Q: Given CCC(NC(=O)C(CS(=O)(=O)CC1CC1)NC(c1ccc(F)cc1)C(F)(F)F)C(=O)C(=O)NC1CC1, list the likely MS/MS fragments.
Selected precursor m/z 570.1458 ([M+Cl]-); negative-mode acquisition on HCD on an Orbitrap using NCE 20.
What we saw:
119.017	100	C4H7O2S-
326.129	24
354.124	14
394.136	25
396.132	27
414.143	41
514.162	14	C23H27F3N3O5S-
534.167	48	C23H28F4N3O5S-
